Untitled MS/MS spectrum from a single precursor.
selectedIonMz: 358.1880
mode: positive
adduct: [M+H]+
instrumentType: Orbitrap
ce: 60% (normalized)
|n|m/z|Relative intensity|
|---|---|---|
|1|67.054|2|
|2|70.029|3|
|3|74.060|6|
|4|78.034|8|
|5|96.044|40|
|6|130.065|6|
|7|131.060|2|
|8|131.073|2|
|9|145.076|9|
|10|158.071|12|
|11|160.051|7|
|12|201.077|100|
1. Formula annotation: C18H23N5O3
2. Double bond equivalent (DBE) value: 10
3. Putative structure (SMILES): Cc1cc(NC(=O)N2CCOC3(CCCOC3)C2)n(-c2ccccn2)n1
